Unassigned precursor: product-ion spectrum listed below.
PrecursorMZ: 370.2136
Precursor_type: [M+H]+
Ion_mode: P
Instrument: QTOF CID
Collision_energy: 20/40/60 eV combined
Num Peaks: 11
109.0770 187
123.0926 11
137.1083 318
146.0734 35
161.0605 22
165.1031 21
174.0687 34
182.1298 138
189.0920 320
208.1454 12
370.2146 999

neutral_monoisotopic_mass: 369.2052. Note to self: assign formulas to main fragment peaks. 189.0920 C12H13O2+, 182.1298 C9H16N3O+, 146.0734 C8H8N3+, 137.1083 C8H13N2+, 109.0770 C6H9N2+. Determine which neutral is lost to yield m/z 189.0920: C9H15N3O. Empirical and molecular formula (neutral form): C21H27N3O3. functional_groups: amide; methoxy; benzene ring; furan; pyrazole. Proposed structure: CCn1nc(C)c(CC(=O)NC(C)c2oc3ccc(OC)cc3c2C)c1C.
